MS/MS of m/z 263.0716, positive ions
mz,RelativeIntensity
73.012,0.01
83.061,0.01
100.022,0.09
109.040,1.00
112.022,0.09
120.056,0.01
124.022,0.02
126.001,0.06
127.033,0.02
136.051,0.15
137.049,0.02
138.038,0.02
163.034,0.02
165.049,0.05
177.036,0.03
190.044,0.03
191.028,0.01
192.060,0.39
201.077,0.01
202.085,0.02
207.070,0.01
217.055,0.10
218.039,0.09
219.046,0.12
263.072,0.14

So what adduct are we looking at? [M+H]+. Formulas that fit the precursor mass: C10H10N6OS (+2.5 ppm), C9H14F4O2S (-2.8 ppm), C6H15FN2O6S (+3.2 ppm); 33 CHNOPSFCl formulas within 10 ppm. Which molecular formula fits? C10H10N6OS. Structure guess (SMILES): Cc1cnc(Cn2nnc3c(cnn3C)c2=O)s1. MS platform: Bruker timsTOF Pro 2. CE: 20 eV. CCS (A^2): 154.4.
